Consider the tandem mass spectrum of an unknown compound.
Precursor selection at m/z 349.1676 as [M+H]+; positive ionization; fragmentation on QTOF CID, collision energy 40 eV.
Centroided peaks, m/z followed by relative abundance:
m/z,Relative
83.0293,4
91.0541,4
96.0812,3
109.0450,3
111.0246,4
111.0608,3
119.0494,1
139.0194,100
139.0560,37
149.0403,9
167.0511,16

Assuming [M+H]+, subtracting the adduct gives 349.1676 - 1.0073 = 348.1603 Da for the neutral.
Within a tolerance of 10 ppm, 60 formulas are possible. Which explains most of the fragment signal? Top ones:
C10H21FN10OS -0.4 ppm, 100%
C17H21FN4O3 +1.6 ppm, 100%
C11H22FN8O2P +4.6 ppm, 100%
C10H18F2N10O2 +6.0 ppm, 100%
C17H24ClF3N2 +6.6 ppm, 100%
Fragment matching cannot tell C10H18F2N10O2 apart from C17H21FN4O3; the correct formula is C17H21FN4O3 (+1.6 ppm, RDBE 9).
Fragment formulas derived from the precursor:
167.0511 C9H8FO2+, loss of C8H14N4O
149.0403 C9H6FO+, loss of C8H16N4O2
139.0560 C8H8FO+, loss of C9H14N4O2
139.0194 C7H4FO2+, loss of C10H18N4O
83.0293 C5H4F+, loss of C12H18N4O3
Fragment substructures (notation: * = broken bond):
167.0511 *C(=O)c1cccc(F)c1OCC
139.0560 *c1cccc(F)c1OCC
139.0194 *Oc1c(F)cccc1C(*)=O
Everything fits CCOc1c(F)cccc1C(=O)N1CCCC(O)(Cn2ccnn2)C1, a C17H21FN4O3 molecule.
